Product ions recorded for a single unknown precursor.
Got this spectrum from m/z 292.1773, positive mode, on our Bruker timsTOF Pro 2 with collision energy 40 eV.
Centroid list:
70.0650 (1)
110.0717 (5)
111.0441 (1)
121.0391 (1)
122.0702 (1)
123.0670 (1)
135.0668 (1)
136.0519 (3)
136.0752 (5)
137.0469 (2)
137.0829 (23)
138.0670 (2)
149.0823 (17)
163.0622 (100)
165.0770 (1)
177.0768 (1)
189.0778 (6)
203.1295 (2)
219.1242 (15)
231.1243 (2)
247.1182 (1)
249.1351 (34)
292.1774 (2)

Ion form [M+H]+; neutral M computed as 292.1773 - 1.0073 = 291.1700.
Candidate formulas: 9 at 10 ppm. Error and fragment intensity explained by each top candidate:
C14H21N5O2 +1.7 ppm, 100%
C11H22FN5O3 -2.2 ppm, 80%
C12H26N3O3P -4.0 ppm, 96%
C13H26ClN3O2 -4.6 ppm, 93%
Since C14H21N5O2 explains more fragment intensity than any rival, it was chosen (+1.7 ppm, RDBE 7).
Given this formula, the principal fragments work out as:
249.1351 C12H17N4O2+, loss of C2H5N
219.1242 C11H15N4O+, loss of C3H7NO
189.0778 C9H9N4O+, loss of C5H13NO
163.0622 C7H7N4O+, loss of C7H15NO
149.0823 C7H9N4+, loss of C7H13NO2
137.0829 C6H9N4+, loss of C8H13NO2
Result: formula C14H21N5O2, SMILES CC1CC(C(=O)Nc2cnc(N3CCNCC3)nc2)CO1
